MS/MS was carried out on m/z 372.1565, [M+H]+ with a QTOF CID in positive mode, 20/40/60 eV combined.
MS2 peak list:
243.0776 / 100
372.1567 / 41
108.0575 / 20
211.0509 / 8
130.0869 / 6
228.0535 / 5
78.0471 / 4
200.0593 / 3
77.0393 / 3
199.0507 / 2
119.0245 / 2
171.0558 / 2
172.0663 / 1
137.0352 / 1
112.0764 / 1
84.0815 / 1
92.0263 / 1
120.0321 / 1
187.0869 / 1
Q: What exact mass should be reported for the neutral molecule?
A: 371.1481
Q: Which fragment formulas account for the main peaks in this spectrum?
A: 243.0776 C13H11N2O3+; 211.0509 C12H7N2O2+; 130.0869 C6H12NO2+; 108.0575 C5H6N3+; 78.0471 C6H6+
Q: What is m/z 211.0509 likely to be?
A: C12H7N2O2+
Q: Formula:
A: C19H21N3O5
Q: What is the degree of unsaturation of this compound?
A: 11
Q: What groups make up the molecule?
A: carboxylic acid, methoxy, urea, benzene ring, pyridine, piperidine
Q: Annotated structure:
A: COc1ccc(Oc2ccc(NC(=O)N3CCCC(C(=O)O)C3)cn2)cc1
